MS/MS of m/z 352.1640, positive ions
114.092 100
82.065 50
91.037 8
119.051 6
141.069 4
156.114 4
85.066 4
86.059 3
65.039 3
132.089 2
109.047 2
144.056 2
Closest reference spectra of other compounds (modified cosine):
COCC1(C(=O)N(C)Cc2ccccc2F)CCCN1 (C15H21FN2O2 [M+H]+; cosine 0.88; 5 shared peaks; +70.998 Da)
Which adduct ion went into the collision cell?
[M+Na]+
Neutral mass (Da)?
329.1739
Chemical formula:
C18H23N3O3
Label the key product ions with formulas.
114.092 C6H12NO+; 86.059 C4H8NO+; 85.066 C5H9O+; 82.065 C5H8N+
Elucidated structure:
CNC(=O)C1(COC)CCCN1Cc1cc(-c2ccccc2)on1
Proposed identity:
2-(methoxymethyl)-N-methyl-1-[(5-phenyl-1,2-oxazol-3-yl)methyl]pyrrolidine-2-carboxamide
MS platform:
Bruker timsTOF Pro 2
Which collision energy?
60 eV
CCS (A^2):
188.0
